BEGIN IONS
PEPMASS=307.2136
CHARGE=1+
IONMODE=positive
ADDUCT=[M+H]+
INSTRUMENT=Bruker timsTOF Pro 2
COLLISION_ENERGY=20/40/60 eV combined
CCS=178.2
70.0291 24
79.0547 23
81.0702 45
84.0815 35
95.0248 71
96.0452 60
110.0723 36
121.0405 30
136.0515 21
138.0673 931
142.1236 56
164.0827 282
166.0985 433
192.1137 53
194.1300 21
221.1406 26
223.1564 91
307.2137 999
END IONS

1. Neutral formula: C16H26N4O2
2. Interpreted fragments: 166.0985 C8H12N3O+; 164.0827 C8H10N3O+; 138.0673 C6H8N3O+
3. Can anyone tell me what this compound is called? 4-ethoxy-2-{4-[2-(oxolan-2-yl)ethyl]piperazin-1-yl}pyrimidine
4. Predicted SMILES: CCOc1ccnc(N2CCN(CCC3CCCO3)CC2)n1
